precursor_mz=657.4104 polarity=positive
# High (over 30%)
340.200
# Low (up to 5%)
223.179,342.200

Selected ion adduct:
[2M+Na]+
Theoretical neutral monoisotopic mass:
317.2103
Neutral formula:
C18H27N3O2
Which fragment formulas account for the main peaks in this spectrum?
340.200 C18H27N3NaO2+
SMILES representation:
O=C(CN1CCC(Oc2cccnc2)C1)NCC1CCCCC1
Which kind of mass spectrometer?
Bruker timsTOF Pro 2
CE:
40 eV
Collision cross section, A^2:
258.3
